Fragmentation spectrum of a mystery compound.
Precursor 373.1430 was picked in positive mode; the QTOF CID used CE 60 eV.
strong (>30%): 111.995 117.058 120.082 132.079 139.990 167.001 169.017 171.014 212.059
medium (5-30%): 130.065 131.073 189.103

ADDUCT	[M+H]+
FORMULA	C19H21ClN4O2
SMILES	CC(=O)Nc1ccc2c(c1)CN(c1ncc(C(=O)N(C)C)cc1Cl)CC2
